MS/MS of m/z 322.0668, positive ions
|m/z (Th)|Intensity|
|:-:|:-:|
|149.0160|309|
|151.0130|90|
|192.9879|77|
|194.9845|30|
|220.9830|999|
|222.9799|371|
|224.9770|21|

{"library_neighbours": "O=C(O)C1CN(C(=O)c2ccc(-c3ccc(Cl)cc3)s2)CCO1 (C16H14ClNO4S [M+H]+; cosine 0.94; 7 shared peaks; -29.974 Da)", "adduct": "[M+H]+", "candidate_formulas": "C16H16ClNO2S (+1.5 ppm), C12H16ClNO7 (-6.2 ppm), C7H15ClF2N5O3P (+8.1 ppm), C11H13F6NOS (-8.3 ppm), C15H13FNO4P (+9.0 ppm); 80 CHNOPSFCl formulas within 10 ppm", "formula": "C16H16ClNO2S", "fragments": "220.9830 C11H6ClOS+, 192.9879 C10H6ClS+", "smiles": "N(CC1CCCO1)C(=O)c1ccc(-c2ccc(Cl)cc2)s1", "instrument": "Bruker timsTOF Pro 2", "collision_energy": "40 eV", "ccs": "176.5"}
